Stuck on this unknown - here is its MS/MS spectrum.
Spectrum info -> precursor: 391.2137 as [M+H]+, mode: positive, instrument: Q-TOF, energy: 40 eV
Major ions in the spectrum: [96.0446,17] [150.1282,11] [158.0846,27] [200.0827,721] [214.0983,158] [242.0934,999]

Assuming [M+H]+, subtracting the adduct gives 391.2137 - 1.0073 = 390.2064 Da for the neutral.
formula_candidates=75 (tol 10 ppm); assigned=C23H26N4O2; error=+2.2 ppm; rdbe=13
Fragment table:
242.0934 C13H12N3O2+, loss of C10H15N
214.0983 C12H12N3O+, loss of C11H15NO
200.0827 C11H10N3O+, loss of C12H17NO
Here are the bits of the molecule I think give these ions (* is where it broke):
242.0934 *C(=O)CCc1c(C)nc(-c2cccnc2)[nH]c1=O
214.0983 *CCc1c(C)nc(-c2cccnc2)[nH]c1=O
200.0827 *Cc1c(C)nc(-c2cccnc2)[nH]c1=O
ID: c1(C)nc(-c2cccnc2)[nH]c(=O)c1CCC(=O)N(C)c1ccc(C(C)C)cc1  FORMULA: C23H26N4O2
Isomers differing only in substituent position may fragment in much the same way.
